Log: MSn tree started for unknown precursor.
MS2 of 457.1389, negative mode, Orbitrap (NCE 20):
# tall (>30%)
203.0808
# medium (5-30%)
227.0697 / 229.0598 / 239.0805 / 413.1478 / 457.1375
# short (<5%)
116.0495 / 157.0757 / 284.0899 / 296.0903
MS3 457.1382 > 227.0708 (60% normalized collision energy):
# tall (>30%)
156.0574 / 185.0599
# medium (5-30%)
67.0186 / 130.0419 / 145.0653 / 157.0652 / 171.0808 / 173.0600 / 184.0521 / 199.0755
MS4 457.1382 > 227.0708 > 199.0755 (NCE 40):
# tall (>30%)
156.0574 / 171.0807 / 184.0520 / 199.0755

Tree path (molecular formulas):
C26H21N2O6- -(C12H10N2O3)-> C14H11O3- -(CO)-> C13H11O2-
{"adduct": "[M-H]-", "formula": "C26H22N2O6", "class": "Coumarins and derivatives / Furanocoumarins", "name": "EiM07-29544", "smiles": "O=c1oc2cc3occ(C)c3cc2c(C)c1CC(=O)NC(Cc1c[nH]c2ccccc12)C(=O)O"}
